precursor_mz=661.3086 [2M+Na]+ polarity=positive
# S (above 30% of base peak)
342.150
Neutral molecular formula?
C15H23F2NO4
MS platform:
Bruker timsTOF Pro 2
Which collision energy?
20/40/60 eV combined
Collision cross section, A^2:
244.6
